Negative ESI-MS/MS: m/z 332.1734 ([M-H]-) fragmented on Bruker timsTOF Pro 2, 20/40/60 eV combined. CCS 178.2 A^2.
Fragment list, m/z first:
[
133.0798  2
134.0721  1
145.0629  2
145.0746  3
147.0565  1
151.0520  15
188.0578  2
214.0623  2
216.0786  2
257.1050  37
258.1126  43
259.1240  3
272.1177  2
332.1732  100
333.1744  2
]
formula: C16H23N5O3
name: 3,5-dimethyl-N-{[(2S,3S)-4-methyl-3-(1-methyl-1H-pyrazol-5-yl)morpholin-2-yl]methyl}-1,2-oxazole-4-carboxamide
smiles: Cc1noc(C)c1C(=O)NCC1OCCN(C)C1c1ccnn1C
